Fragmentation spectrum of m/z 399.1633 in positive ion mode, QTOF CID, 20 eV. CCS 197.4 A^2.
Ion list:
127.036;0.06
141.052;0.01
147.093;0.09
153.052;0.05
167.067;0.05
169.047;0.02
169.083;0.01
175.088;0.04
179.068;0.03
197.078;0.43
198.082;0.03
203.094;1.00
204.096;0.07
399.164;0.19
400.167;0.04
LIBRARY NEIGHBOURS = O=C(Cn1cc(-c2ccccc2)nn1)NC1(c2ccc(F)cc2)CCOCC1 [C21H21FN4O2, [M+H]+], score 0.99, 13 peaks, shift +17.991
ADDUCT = [M+H]+
CANDIDATE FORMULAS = C15H25ClF6N2O (+0.2 ppm), C23H24ClFN2O (-0.2 ppm), C21H20F2N4O2 (+1.5 ppm), C14H17F3N10O (+5.4 ppm), C10H26ClF3N8OS (-7.7 ppm); 133 CHNOPSFCl formulas within 10 ppm
FORMULA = C21H20F2N4O2
FRAGMENTS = 197.078 C11H11F2O+; 179.068 C11H9F2+; 167.067 C10H9F2+; 153.052 C9H7F2+; 127.036 C7H5F2+
GROUPS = amide, benzene ring, aryl fluoride
SMILES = O=C(Cn1cc(-c2ccccc2)nn1)NC1(c2ccc(F)cc2F)CCOCC1
